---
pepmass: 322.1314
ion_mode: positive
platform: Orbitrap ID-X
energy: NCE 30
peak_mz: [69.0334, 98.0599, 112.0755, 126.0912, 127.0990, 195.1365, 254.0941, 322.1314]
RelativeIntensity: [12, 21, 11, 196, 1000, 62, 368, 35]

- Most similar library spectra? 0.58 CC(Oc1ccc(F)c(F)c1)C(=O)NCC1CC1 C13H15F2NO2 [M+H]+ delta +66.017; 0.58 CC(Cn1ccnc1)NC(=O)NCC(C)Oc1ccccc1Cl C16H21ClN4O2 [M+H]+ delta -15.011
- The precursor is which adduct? [M+H]+
- Enter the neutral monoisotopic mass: 321.1244
- Formula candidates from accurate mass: C15H20N3O3P (-0.3 ppm), C16H20ClN3O2 (-0.9 ppm), C11H17F2N5O4 (-2.3 ppm), C12H21FN3O4P (-3.9 ppm), C17H15N5O2 (+4.8 ppm); 21 CHNOPSFCl formulas within 5 ppm
- Predicted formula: C16H20ClN3O2
- Candidate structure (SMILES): C(CNC(=O)C(C)(C)Oc1ccc(Cl)cc1)Cn1ccnc1
